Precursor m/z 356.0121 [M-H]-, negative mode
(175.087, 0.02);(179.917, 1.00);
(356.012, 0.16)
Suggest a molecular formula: C15H14Cl3N3O. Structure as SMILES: n1ccc(C)c(NC(=O)c2cc(Cl)c(Cl)nc2Cl)c1C(C)C. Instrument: Orbitrap ID-X. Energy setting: NCE 20/30/60 merged.
